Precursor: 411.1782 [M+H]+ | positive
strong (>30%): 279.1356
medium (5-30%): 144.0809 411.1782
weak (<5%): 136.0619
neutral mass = 410.1703
formula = C20H22N6O4
smiles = C1(O)C(O)C(CO)OC1n1cnc2c(NCCc3c[nH]c4ccccc34)ncnc21
name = A2AR-agonist-1
instrument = Orbitrap ID-X
collision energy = NCE 20
